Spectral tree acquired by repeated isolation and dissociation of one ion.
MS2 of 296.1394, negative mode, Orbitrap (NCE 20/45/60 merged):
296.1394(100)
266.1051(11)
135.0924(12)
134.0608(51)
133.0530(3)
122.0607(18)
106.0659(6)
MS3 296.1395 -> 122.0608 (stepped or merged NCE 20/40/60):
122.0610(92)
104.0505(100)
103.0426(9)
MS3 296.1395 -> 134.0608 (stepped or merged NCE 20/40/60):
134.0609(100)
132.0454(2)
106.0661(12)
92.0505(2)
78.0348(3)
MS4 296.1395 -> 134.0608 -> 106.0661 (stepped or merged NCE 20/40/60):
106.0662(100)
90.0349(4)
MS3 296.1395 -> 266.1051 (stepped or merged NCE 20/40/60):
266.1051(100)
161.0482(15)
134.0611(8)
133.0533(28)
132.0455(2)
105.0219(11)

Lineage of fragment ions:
C17H18N3O2- -(C10H10N2O)-> C7H8NO-
C17H18N3O2- -(C9H10N2O)-> C8H8NO- -(CO)-> C7H8N-
C17H18N3O2- -(CH4N)-> C16H14N2O2-
Adduct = [M-H]-
Formula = C17H19N3O2
Class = Benzenoids > Benzene and substituted derivatives > Anilides
Smiles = CNCc1ccc(NC(=O)c2c[nH]c3c2C(=O)CCC3)cc1
